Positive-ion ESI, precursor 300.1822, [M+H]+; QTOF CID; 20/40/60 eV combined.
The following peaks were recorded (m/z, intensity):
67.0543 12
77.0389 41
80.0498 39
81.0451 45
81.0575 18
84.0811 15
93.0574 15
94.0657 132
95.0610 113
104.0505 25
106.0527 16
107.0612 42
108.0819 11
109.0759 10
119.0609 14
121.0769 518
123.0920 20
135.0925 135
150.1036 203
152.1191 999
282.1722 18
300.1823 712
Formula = C16H21N5O
Groups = amide; piperidine; imidazole; pyrazole
Smiles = O=C(C1CCc2cn[nH]c2C1)N1CCC(c2c[nH]cn2)CC1
Name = 6-[4-(1H-imidazol-4-yl)piperidine-1-carbonyl]-4,5,6,7-tetrahydro-1H-indazole
